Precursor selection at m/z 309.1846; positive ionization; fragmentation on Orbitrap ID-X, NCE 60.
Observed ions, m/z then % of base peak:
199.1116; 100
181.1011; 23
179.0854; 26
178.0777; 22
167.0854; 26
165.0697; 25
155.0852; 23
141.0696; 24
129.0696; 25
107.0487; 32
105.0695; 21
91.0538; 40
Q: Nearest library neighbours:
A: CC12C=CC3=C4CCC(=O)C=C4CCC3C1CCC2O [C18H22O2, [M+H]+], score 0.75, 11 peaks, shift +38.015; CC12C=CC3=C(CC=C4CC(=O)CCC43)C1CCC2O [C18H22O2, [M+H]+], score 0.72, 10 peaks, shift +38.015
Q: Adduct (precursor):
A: [M+H]+
Q: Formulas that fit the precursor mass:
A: C21H24O2 (-1.0 ppm), C14H24N6S (-3.2 ppm), C15H30Cl2N2 (-4.2 ppm), C18H25FO3 (-4.7 ppm); 12 CHNOPSFCl formulas within 5 ppm
Q: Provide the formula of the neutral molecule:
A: C21H24O2
Q: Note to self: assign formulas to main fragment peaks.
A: 199.1116 C14H15O+; 179.0854 C14H11+; 167.0854 C13H11+; 165.0697 C13H9+; 141.0696 C11H9+; 129.0696 C10H9+; 107.0487 C7H7O+; 91.0538 C7H7+
Q: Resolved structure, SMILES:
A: C#CC1(O)CCC2C3CCC4=CC(=O)CCC4=C3C=CC21CC
Q: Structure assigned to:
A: Gestrinone
